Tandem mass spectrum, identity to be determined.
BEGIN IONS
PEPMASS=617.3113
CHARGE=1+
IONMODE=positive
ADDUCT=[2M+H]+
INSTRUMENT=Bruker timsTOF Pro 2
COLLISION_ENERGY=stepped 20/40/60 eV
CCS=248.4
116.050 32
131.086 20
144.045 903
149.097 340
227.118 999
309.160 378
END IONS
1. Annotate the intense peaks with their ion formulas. 309.160 C19H21N2O2+, 227.118 C14H15N2O+, 149.097 C10H13O+, 144.045 C9H6NO+, 116.050 C8H6N+
2. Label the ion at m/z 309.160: C19H21N2O2+
3. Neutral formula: C19H20N2O2
4. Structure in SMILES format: Cc1ccc(C2CCCCN2C(=O)c2ccc(C#N)cc2C)o1
